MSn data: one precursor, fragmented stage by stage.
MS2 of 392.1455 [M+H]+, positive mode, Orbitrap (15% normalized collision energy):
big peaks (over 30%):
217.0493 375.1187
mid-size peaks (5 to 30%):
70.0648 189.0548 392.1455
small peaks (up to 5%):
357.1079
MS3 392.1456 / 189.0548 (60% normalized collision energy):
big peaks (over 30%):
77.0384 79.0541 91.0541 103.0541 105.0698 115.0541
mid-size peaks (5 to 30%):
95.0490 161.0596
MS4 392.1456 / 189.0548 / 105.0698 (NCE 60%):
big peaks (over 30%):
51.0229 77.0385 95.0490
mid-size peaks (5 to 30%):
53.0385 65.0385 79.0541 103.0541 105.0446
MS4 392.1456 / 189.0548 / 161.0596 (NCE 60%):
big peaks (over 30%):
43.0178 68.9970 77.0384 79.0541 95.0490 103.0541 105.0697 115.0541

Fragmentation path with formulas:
C18H22N3O7+, minus C7H13N3O4 gives C11H9O3+, minus CO gives C10H9O2+
Chemical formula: C18H21N3O7. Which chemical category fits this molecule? Amino acids, peptides, and analogues. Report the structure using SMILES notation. Cc1c(CC(=O)NC(CCCNC(N)=O)C(=O)O)c(=O)oc2cc(O)ccc12. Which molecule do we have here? EiM07-20341.
